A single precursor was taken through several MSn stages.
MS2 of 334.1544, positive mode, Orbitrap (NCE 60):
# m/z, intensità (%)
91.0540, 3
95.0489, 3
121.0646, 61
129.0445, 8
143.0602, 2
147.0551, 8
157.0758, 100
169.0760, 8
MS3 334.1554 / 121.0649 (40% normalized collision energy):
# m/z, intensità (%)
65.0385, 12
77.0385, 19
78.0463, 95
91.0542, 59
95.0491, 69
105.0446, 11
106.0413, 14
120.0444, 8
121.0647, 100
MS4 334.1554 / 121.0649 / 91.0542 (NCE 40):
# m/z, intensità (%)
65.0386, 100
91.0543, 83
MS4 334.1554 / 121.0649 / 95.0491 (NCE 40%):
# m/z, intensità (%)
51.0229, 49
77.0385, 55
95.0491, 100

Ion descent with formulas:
C20H20N3O2+, minus C12H11N3O gives C8H9O+, minus CH2O gives C7H7+
C20H20N3O2+, minus C12H11N3O gives C8H9O+, minus C2H2 gives C6H7O+
Q: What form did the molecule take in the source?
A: [M+H]+
Q: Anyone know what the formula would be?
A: C20H19N3O2
Q: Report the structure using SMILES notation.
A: COc1ccc(CC(=O)N2CC(c3cnc4ccccc4n3)C2)cc1
